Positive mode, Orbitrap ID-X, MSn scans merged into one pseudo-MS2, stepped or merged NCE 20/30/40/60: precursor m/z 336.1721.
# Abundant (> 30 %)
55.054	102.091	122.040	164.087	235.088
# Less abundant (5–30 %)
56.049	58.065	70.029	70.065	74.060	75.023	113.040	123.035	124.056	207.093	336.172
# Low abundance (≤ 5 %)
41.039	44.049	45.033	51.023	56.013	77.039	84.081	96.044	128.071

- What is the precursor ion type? [M+H]+
- Molecular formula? C17H22FN3O3
- Candidate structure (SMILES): C1COCCN(C(=O)NC2CCCN(c3ccccc3F)C2=O)C1
